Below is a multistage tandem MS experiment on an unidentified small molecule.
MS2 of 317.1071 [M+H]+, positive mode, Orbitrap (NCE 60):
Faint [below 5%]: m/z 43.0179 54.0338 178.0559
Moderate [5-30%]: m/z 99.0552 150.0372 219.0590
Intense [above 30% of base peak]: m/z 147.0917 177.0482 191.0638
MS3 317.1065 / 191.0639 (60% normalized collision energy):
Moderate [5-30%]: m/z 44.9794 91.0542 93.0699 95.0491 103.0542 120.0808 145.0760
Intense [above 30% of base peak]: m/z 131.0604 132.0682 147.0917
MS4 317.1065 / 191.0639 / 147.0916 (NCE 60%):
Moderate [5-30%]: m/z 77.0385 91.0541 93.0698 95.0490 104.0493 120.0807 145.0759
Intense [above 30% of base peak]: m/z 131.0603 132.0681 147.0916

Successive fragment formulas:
C15H17N4O2S+, minus C5H6N2O2 gives C10H11N2S+, minus CS gives C9H11N2+
Suggest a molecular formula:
C15H16N4O2S
Candidate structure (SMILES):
Cc1cc(NC(=O)CSc2nc3cc(C)c(C)cc3[nH]2)no1
